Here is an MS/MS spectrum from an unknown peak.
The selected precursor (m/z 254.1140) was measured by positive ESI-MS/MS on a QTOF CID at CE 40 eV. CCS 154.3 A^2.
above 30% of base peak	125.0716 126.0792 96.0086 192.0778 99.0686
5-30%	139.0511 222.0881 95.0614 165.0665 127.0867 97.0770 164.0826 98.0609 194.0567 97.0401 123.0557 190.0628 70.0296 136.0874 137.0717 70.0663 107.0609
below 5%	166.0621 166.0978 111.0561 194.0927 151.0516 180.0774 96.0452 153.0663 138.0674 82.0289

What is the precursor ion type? [M+H]+. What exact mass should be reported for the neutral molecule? 253.1063. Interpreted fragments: 192.0778 C9H10N3O2+, 126.0792 C6H10N2O+, 125.0716 C6H9N2O+, 99.0686 C5H9NO+, 96.0086 C4H2NO2+. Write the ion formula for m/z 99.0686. C5H9NO+. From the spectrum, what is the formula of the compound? C11H15N3O4. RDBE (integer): 6. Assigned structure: COCCN1CCN(C(=O)c2ccon2)CC1=O.
